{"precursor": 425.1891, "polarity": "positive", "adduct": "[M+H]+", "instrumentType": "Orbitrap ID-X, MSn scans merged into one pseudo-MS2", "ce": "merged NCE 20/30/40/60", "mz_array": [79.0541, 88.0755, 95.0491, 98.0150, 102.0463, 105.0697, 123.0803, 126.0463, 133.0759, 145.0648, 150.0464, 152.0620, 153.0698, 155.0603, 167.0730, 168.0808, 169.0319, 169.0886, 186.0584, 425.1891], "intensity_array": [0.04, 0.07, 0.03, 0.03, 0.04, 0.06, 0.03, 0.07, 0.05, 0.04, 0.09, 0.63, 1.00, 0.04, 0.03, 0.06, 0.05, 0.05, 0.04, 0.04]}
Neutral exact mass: 424.1821. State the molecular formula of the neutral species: C24H28N2O3S. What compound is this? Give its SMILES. Cc1ccc(S(=O)(=O)NCC(c2cccc3ccccc23)N2CCOCC2)cc1C.
